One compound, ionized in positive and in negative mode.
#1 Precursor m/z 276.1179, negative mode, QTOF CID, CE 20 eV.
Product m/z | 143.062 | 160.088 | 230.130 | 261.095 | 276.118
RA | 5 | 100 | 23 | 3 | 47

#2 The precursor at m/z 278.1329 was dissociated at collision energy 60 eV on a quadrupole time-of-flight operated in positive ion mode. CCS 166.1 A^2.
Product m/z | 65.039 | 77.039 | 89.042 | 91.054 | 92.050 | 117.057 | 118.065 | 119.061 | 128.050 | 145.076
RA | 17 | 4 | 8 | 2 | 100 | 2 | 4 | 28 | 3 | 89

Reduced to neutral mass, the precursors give 277.1252 from 276.1179 as [M-H]-; 277.1256 from 278.1329 as [M+H]+.
FORMULA: C14H19N3OS
FRAGMENTS: from the [M-H]- precursor, 230.130 C13H16N3O-; 160.088 C9H10N3-; 143.062 C9H7N2-
SMILES: CCC(SC)C(=O)NC(C)c1nc2ccccc2[nH]1
